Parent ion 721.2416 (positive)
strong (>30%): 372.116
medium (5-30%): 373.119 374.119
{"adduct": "[2M+Na]+", "formula": "C17H20FN3O2S", "instrument": "Bruker timsTOF Pro 2", "collision_energy": "20 eV", "ccs": "273.1"}
